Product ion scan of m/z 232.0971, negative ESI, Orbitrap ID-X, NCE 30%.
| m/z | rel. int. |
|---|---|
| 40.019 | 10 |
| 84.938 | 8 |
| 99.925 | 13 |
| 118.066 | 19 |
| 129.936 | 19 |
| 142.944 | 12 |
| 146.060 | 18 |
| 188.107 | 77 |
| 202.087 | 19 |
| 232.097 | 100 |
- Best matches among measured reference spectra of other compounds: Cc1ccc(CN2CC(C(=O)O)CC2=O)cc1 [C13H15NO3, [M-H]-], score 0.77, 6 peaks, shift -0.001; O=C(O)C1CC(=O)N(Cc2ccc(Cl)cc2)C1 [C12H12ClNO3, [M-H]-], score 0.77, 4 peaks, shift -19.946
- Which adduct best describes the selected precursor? [M-H]-
- Give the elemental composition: C13H15NO3
- Write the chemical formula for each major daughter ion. 202.087 C12H12NO2-, 188.107 C12H14NO-, 146.060 C9H8NO-, 118.066 C8H8N-, 40.019 C2H2N-
- Parent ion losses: CH2O (formaldehyde) to 202.087, CO2 (carbon dioxide) to 188.107
- How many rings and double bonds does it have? 7
- SMILES: CC(c1ccccc1)N1CC(C(=O)O)CC1=O
